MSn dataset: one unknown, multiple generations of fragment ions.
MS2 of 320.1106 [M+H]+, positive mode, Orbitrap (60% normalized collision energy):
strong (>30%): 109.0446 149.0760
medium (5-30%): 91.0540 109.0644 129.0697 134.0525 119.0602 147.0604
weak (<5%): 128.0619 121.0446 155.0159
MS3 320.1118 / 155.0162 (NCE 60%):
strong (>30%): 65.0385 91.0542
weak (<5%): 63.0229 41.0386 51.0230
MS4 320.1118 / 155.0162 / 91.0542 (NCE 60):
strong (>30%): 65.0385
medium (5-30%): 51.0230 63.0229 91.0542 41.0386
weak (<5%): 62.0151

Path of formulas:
C17H19FNO2S+, minus C10H12FN gives C7H7O2S+, minus O2S gives C7H7+
formula: C17H18FNO2S
smiles: Cc1ccc(S(=O)(=O)N2CCCC2c2ccc(F)cc2)cc1
name: Ro 67-7476
